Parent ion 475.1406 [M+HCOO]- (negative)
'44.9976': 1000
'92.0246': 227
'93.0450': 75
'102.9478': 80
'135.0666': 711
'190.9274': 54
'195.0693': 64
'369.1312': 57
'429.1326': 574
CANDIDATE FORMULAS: C19H22N6O4S (+0.2 ppm), C10H26Cl2F2N8O4 (+0.4 ppm), C21H23ClF4N2O (-2.6 ppm), C13H24ClF5N4O4 (+4.1 ppm); 113 CHNOPSFCl formulas within 5 ppm
FORMULA: C19H22N6O4S
FRAGMENTS: 369.1312 C17H17N6O4-
SMILES: COc1ccc(NC(=O)Cn2nc3nc(N4CCSCC4)ccn3c2=O)cc1OC
NAME: N-(3,4-DIMETHOXYPHENYL)-2-[3-OXO-7-(THIOMORPHOLIN-4-YL)-2H,3H-[1,2,4]TRIAZOLO[4,3-A]PYRIMIDIN-2-YL]ACETAMIDE
INSTRUMENT: Orbitrap ID-X
COLLISION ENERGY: stepped or merged NCE 15/20/60
